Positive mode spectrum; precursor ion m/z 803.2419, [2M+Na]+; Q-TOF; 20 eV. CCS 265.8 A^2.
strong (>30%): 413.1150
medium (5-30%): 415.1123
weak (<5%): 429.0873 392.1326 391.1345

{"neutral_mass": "390.1259", "formula": "C19H20ClFN4O2", "rdbe": "11"}
